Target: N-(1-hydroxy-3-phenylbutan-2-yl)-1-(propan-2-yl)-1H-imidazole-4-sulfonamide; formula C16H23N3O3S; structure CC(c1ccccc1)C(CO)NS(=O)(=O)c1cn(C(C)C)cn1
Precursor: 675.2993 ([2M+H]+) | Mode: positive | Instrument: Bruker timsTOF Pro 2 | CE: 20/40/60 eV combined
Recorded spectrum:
>30% | 338.1532 190.0656
5-30% | 173.0393 105.0711 131.0870
<5% | 91.0541 148.0212
